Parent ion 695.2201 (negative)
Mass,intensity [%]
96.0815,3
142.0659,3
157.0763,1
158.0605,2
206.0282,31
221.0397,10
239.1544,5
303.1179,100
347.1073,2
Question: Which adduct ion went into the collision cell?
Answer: [2M-H]-
Question: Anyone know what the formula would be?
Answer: C17H20N2O4S
Question: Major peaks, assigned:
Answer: 206.0282 C10H8NO2S-; 96.0815 C6H10N-
Question: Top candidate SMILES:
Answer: CCC1C(C(=O)O)CCN1S(=O)(=O)c1cccc2ccc(C)nc12
Question: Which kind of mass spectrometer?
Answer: Bruker timsTOF Pro 2
Question: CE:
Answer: 60 eV
Question: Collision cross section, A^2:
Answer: 242.7
